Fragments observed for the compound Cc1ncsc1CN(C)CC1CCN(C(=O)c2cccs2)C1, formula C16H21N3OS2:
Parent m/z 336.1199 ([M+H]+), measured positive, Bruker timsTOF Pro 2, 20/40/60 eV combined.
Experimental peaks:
{85.0107, 15} [C4H5S+]
{110.9903, 20} [C5H3OS+]
{112.0219, 100} [C5H6NS+]
{114.0181, 5}
{180.0481, 2} [C9H10NOS+]
{225.1060, 42} [C11H17N2OS+]
{227.1026, 3}
{336.1199, 17} [C16H22N3OS2+]
CCS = 172.9
